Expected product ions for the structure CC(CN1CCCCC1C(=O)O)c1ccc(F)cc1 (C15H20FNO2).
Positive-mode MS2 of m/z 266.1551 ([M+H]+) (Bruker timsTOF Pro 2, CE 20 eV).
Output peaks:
84.082:4 109.046:42 130.087:13 137.077:48 220.150:10 266.156:100
